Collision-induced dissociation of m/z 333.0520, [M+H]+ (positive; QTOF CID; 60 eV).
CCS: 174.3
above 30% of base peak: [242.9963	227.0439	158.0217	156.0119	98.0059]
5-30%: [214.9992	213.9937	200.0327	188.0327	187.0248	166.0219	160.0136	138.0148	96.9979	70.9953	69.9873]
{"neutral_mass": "332.0442", "fragments": "227.0439 C10H9F2N2S+; 158.0217 C7H3F3N+; 156.0119 C6H6NO2S+; 98.0059 C4H4NS+; 96.9979 C4H3NS+", "formula": "C13H11F3N2O3S", "groups": "amide, phenol, methoxy, benzene ring, thiazole, trifluoromethyl", "smiles": "Oc1ccc(C(F)(F)F)cc1NC(=O)c1csc(COC)n1"}
